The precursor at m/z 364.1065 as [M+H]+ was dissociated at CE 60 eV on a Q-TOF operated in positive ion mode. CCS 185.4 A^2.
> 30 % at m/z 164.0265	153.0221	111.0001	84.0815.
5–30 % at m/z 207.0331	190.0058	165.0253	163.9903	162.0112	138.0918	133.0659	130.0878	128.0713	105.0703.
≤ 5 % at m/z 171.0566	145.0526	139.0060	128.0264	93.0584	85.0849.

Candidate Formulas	C17H18ClN3O4 (+1.8 ppm), C19H9N9 (+3.1 ppm), C10H20F3N5O2S2 (-5.0 ppm); 108 CHNOPSFCl formulas within 10 ppm
Formula	C17H18ClN3O4
Precursor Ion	C17H19ClN3O4+
Fragments	207.0331 C10H8ClN2O+; 163.9903 C8H3ClNO+; 153.0221 C7H6ClN2+; 138.0918 C8H12NO+; 130.0878 C6H12NO2+; 128.0713 C6H10NO2+; 111.0001 C6H4Cl+; 84.0815 C5H10N+
Rdbe	10
Smiles	O=C(O)C1CCCCN1C(=O)CCc1nc(-c2ccc(Cl)cc2)no1
